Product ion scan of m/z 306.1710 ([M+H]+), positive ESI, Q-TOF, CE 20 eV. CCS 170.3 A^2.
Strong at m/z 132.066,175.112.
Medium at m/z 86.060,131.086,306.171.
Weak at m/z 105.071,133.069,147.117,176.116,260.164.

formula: C17H23NO4
fragments: 175.112 C12H15O+, 132.066 C5H10NO3+, 131.086 C10H11+, 86.060 C4H8NO+
groups: carboxylic acid, amide, benzene ring, morpholine
smiles: Cc1ccc(CCCCC(=O)N2CCOCC2C(=O)O)cc1
name: 4-[5-(4-methylphenyl)pentanoyl]morpholine-3-carboxylic acid
